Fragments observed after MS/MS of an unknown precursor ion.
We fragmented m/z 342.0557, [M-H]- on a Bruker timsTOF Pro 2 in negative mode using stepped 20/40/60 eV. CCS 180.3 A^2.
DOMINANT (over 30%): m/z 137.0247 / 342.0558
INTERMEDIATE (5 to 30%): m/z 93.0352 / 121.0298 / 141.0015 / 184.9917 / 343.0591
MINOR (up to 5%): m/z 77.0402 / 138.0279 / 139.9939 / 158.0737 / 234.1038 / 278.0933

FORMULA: C16H13N3O4S
SMILES: O=C(O)c1ccc(S(=O)(=O)Nc2cc(-c3ccccc3)n[nH]2)cc1
